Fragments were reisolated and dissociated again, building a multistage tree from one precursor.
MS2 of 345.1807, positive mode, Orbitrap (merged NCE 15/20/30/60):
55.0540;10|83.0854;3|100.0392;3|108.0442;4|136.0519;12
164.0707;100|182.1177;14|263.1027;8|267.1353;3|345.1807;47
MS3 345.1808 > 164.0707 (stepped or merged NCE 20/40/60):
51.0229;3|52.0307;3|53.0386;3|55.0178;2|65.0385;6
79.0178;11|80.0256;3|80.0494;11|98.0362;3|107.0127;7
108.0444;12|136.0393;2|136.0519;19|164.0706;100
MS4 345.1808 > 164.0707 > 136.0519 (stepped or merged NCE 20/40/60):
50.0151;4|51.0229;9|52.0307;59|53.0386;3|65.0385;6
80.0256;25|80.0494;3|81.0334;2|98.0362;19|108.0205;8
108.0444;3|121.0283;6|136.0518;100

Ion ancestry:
C19H25N2O4+ -(C10H15NO2)-> C9H10NO2+ -(CH2N)-> C8H8O2+
Adduct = [M+H]+
Formula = C19H24N2O4
Smiles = CC(NC(=O)C1CC(=O)N(c2ccc3c(c2)OCCO3)C1)C1CCC1
